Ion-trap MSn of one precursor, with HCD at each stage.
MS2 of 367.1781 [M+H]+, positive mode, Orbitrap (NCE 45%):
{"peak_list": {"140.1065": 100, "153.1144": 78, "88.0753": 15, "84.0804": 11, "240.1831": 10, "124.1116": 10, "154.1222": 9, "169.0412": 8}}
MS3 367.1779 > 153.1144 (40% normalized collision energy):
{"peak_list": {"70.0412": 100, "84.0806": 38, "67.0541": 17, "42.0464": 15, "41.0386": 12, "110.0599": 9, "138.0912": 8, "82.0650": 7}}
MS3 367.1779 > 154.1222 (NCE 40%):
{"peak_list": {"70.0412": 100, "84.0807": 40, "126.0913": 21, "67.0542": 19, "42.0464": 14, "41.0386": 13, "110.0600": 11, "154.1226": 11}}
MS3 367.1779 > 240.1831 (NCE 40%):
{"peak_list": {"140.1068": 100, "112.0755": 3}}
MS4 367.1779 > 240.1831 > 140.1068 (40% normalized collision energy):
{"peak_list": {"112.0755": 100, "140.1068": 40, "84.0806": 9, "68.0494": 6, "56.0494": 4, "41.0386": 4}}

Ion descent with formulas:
C19H28ClN2O3+ -(C10H13ClNO2)-> C9H15NO+
C19H28ClN2O3+ -(C10H12ClNO2)-> C9H16NO+
C19H28ClN2O3+ -(C6H4ClO)-> C13H24N2O2+ -(C5H10NO)-> C8H14NO+
{"formula": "C19H27ClN2O3", "smiles": "CC(C)(Oc1ccc(Cl)cc1)C(=O)NCC1(N2CCOCC2)CCC1"}
